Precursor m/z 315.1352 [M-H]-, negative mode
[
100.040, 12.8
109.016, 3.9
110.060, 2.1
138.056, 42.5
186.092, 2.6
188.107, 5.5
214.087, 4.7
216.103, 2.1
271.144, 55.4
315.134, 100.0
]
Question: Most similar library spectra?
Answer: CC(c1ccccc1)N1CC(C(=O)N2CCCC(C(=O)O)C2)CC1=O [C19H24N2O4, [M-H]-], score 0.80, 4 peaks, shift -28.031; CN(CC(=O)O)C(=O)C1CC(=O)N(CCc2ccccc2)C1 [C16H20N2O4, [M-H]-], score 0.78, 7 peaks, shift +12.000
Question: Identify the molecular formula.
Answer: C17H20N2O4
Question: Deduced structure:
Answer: Cc1ccc(CN2CC(C(=O)NC3(C(=O)O)CC3)CC2=O)cc1
Question: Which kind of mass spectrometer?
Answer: Bruker timsTOF Pro 2
Question: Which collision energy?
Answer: 20 eV
Question: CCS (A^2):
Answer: 188.5
